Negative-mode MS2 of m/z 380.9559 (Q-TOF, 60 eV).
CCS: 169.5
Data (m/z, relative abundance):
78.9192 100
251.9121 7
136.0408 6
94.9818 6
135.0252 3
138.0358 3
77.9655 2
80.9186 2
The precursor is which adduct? [M-H]-
Molecular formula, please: C11H12BrFN2O5S
Can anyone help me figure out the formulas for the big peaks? 78.9192 Br-
Total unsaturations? 6
Resolved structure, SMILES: C(CNS(=O)(=O)c1cc(C(N)=O)c(F)cc1Br)C(=O)OC
